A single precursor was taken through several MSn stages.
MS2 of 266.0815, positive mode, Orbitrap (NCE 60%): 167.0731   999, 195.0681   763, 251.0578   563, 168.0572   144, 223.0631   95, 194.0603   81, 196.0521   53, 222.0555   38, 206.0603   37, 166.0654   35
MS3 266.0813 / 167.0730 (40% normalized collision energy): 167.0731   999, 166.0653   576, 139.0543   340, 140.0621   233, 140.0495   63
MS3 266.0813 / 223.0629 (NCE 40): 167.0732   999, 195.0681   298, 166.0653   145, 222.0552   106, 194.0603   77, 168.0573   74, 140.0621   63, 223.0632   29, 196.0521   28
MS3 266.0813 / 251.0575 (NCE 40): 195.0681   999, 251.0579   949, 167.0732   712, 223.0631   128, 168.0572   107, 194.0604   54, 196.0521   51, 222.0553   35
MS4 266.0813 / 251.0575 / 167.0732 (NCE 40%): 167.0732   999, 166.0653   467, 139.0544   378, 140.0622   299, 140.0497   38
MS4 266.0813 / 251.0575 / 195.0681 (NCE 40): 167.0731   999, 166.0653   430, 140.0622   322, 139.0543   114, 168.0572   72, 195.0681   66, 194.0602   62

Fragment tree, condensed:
C16H12NO3+, minus C2H3O gives C14H9NO2+
C16H12NO3+, minus CH3 gives C15H9NO3+, minus C2O2 gives C13H9NO+
Question: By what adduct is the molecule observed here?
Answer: [M+H]+
Question: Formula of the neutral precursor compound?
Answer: C16H11NO3
Question: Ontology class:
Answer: Aristolactams
Question: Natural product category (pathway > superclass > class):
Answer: Alkaloids / Tyrosine alkaloids / Aporphine alkaloids
Question: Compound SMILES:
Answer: COc1cc2c3c(cc4ccccc4c3c1O)NC2=O
Question: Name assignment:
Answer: Piperolactam A
